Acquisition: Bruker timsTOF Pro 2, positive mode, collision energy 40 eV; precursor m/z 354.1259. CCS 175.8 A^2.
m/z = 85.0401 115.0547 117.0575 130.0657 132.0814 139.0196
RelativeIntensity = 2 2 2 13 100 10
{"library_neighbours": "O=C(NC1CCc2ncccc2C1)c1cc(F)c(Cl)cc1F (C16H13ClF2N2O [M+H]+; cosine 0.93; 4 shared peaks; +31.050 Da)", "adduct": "[M+H]+", "formula": "C19H16FN3O3", "smiles": "Cc1nnc(C2Cc3ccccc3CN2C(=O)c2c(O)cccc2F)o1"}
